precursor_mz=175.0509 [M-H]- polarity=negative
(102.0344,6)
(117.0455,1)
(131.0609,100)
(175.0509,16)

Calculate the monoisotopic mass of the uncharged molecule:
176.0586
Which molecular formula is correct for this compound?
C9H8N2O2
Anyone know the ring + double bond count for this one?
7
Structural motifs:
carboxylic acid; benzene ring; pyrazole
Report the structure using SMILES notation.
O=C(O)Cn1ncc2ccccc21
Which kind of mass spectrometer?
Orbitrap ID-X
CE:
stepped or merged NCE 15/20/60
